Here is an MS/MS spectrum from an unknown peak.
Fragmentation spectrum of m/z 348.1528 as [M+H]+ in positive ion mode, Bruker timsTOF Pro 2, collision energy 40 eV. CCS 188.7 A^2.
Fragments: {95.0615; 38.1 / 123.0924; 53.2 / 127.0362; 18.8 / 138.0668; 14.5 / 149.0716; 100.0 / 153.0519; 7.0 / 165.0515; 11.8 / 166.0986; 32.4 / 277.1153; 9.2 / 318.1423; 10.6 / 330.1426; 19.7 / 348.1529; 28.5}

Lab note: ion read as [M+H]+, so M = 348.1528 - 1.0073 = 347.1455 Da.
Candidate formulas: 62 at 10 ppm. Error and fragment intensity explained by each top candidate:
C15H20F3N3O3 -0.4 ppm, 82%
C13H25N5O2S2 +1.6 ppm, 84%
C18H19F2N3O2 +2.9 ppm, 88%
Preferred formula C18H19F2N3O2 -- +2.9 ppm, RDBE 10, strongest fragment support.
Product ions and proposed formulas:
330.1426 C18H18F2N3O+, loss of water (H2O)
318.1423 C17H18F2N3O+, loss of formaldehyde (CH2O)
165.0515 C10H7F2+, loss of C8H13N3O2
153.0519 C9H7F2+, loss of C9H13N3O2
127.0362 C7H5F2+, loss of C11H15N3O2
Conclusion: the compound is Cn1nc(C2CC2)cc1C(=O)NC1CCOC1c1ccc(F)c(F)c1, formula C18H19F2N3O2.
Configuration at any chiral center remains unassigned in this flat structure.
